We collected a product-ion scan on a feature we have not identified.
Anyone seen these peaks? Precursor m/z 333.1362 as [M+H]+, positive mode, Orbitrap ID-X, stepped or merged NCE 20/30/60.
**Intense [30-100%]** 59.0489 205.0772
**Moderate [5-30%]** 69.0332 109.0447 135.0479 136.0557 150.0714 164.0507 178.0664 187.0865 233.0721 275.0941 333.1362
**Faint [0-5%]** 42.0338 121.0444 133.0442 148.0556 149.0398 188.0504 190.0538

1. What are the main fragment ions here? 275.0941 C13H12FN4O2+, 205.0772 C11H10FN2O+, 59.0489 C3H7O+
2. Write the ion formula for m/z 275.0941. C13H12FN4O2+
3. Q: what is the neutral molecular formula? C16H17FN4O3
4. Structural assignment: COC(C)c1noc(COc2ccc(F)cc2-c2ccnn2C)n1
